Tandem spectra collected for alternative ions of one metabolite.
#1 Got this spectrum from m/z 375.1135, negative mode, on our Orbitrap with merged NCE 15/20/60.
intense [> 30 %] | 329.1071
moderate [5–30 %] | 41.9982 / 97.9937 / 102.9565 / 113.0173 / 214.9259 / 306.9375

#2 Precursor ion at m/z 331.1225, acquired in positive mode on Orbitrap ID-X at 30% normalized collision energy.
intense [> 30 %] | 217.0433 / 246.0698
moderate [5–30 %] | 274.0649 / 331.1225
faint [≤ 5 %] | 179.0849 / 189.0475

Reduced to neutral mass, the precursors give 330.1153 from 375.1135 as [M+HCOO]-, 330.1152 from 331.1225 as [M+H]+.
Q: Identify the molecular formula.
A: C16H18N4O2S
Q: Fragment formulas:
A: from the [M+HCOO]- precursor, 329.1071 C16H17N4O2S-; 113.0173 C4H5N2S-; 41.9982 CNO-
Q: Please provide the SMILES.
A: C=CCNC(=O)CNC(=O)c1cccc(-n2ccnc2SC)c1
